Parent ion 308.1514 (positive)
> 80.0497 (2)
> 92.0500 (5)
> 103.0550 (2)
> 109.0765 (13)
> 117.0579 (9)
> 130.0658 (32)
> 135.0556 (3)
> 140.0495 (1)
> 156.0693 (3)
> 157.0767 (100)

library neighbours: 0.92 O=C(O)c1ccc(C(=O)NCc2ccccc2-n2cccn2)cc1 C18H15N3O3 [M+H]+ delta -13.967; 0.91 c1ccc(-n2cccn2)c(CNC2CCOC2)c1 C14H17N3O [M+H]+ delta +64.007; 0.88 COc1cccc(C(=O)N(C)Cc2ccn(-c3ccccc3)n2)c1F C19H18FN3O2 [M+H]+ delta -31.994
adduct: [M+H]+
neutral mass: 307.1433
formula: C17H17N5O
fragments: 157.0767 C10H9N2+; 117.0579 C8H7N+; 109.0765 C6H9N2+
rdbe: 12
smiles: O=C(NCc1cccnc1)NCc1ccccc1-n1cccn1
name: 1-{[2-(1H-pyrazol-1-yl)phenyl]methyl}-3-[(pyridin-3-yl)methyl]urea
instrument: Bruker timsTOF Pro 2
collision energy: 40 eV
ccs: 169.6
